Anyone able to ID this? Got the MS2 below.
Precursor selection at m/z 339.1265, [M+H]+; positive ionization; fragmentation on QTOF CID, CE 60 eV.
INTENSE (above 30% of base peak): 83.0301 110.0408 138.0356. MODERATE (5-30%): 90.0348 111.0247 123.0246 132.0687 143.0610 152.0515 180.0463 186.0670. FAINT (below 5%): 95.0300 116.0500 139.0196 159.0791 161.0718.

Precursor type [M+H]+; M(neutral) = 339.1265 - 1.0073 = 338.1192 Da.
72 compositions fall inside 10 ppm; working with C18H15FN4O2 (+3.9 ppm; RDBE 13).
Sub-formulas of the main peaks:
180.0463 C9H7FNO2+, loss of C9H9N3
138.0356 C7H5FNO+, loss of C11H11N3O
132.0687 C8H8N2+, loss of C10H8FN2O2
123.0246 C7H4FO+, loss of C11H12N4O
110.0408 C6H5FN+, loss of C12H11N3O2
Candidate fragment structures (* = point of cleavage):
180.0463 *C(=O)c1cc(NC(C)=O)ccc1F
123.0246 *C(=O)c1cc(*)ccc1F
110.0408 *Nc1ccc(F)c(*)c1
Spectrum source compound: CC(=O)Nc1ccc(F)c(C(=O)Nc2cccc(-c3ncc[nH]3)c2)c1, C18H15FN4O2.
